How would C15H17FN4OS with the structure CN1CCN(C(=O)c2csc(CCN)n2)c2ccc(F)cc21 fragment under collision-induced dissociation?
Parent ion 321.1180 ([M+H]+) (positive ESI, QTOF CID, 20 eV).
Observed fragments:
strong (>30%): 155.0279 292.0917 321.1183
medium (5-30%): 126.0012 166.0902 301.1124
weak (<5%): 127.0333 146.0845 157.0237 165.0823 218.0861 294.0908
